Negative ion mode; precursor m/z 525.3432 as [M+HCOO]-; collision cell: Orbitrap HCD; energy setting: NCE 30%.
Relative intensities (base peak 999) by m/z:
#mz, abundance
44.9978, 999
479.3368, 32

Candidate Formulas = C28H48O6 (-0.2 ppm), C24H45ClN8 (-1.2 ppm), C19H42F2N10O2 (-2.1 ppm), C25H49FO7 (-2.6 ppm), C26H47F3O4 (+4.9 ppm); 26 CHNOPSFCl formulas within 5 ppm
Formula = C28H48O6
Fragments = 479.3368 C28H47O6-; 44.9978 CHO2-
Class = Steroid lactones
Np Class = Terpenoids; Steroids
Smiles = CC(C)C(C)C(O)C(O)C(C)C1CCC2C3COC(=O)C4CC(O)C(O)CC4(C)C3CCC12C
Reported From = Vicia faba, Catharanthus roseus, Arabidopsis thaliana and others
